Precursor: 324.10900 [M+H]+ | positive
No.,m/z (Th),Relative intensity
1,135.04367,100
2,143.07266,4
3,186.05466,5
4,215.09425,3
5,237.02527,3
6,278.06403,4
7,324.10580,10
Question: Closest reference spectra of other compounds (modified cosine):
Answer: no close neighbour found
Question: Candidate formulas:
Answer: C16H13N5O3 (-0.4 ppm), C15H21Cl2F2N (-0.6 ppm), C11H22ClN5S2 (+3.7 ppm), C15H17NO7 (+3.8 ppm); 26 CHNOPSFCl formulas within 5 ppm
Question: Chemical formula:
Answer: C16H13N5O3
Question: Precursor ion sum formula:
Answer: C16H14N5O3+
Question: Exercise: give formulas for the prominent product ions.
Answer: 135.04367 C8H7O2+
Question: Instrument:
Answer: Orbitrap ID-X
Question: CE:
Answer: NCE 30
